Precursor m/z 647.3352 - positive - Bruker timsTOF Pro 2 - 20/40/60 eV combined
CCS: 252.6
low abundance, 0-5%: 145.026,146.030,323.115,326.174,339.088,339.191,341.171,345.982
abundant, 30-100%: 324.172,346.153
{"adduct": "[2M+H]+", "formula": "C19H21N3O2", "fragments": "324.172 C19H22N3O2+"}
